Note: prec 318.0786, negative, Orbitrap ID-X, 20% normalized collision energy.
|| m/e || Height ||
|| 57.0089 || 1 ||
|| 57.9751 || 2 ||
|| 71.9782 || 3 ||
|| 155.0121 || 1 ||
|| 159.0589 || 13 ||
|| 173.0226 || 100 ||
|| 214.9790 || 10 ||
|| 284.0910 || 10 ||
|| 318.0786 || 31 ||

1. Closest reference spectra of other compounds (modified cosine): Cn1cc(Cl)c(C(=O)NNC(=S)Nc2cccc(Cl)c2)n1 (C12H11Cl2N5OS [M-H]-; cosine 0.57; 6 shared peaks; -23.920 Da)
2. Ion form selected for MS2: [M-H]-
3. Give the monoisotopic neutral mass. 319.0870
4. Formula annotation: C11H18ClN5O2S
5. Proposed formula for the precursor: C11H17ClN5O2S-
6. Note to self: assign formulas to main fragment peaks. 214.9790 C6H4ClN4OS-
7. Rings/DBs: 5
8. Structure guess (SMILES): CCOCCCNC(=S)NNC(=O)c1nn(C)cc1Cl
